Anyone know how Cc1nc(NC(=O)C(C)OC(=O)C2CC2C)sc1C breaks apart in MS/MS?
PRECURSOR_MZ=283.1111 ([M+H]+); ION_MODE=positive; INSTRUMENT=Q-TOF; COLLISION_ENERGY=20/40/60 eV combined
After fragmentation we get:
intense (30-100%)	201.070 [C8H13N2O2S+], 155.065 [C7H11N2S+], 83.050 [C5H7O+]
moderate (5-30%)	283.112 [C13H19N2O3S+], 265.102 [C13H17N2O2S+], 129.049 [C5H9N2S+], 128.052, 87.027
